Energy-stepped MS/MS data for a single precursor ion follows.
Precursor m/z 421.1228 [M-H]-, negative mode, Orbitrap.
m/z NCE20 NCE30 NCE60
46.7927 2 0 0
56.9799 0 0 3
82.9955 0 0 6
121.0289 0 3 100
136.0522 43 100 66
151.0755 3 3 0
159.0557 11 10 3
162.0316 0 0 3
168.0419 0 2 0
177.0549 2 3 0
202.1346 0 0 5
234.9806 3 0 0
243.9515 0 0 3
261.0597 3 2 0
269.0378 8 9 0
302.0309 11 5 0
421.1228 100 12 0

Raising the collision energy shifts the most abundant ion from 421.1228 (C23H21N2O4S-) to 121.0289 (C7H5O2-).
fragments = 159.0557 C9H7N2O-, 136.0522 C8H8O2-, 121.0289 C7H5O2-
formula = C23H22N2O4S
smiles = COc1ccc(CC(=O)Nc2ccc3c(c2)N(C(=O)c2cccs2)CC3)cc1OC
